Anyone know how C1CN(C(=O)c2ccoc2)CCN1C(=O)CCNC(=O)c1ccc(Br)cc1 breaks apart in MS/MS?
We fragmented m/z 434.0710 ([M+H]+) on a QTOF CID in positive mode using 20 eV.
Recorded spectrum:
141.102 33
181.098 999
182.944 45
211.971 26
213.969 35
235.108 116
253.982 495
434.071 335
